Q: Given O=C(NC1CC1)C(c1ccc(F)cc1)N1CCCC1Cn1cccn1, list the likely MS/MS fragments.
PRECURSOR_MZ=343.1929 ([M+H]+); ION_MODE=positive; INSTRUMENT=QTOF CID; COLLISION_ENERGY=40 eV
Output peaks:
high [> 30 %] | 121.045 [C8H6F+] 147.061 [C10H8F+] 164.087 [C10H11FN+] 190.102 [C12H13FN+]
mid [5–30 %] | 84.080 [C5H10N+] 188.089 [C12H11FN+] 258.143 [C15H17FN3+]
